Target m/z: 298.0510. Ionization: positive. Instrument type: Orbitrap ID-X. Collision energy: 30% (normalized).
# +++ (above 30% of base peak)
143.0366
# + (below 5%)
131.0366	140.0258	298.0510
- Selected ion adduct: [M+H]+
- Molecular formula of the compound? C13H13Cl2N3O
- Formula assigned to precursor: C13H14Cl2N3O+
- What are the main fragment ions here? 143.0366 C6H8ClN2+; 140.0258 C7H7ClN+; 131.0366 C5H8ClN2+
- Structure, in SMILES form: Cc1nn(CC(=O)Nc2ccccc2Cl)c(C)c1Cl
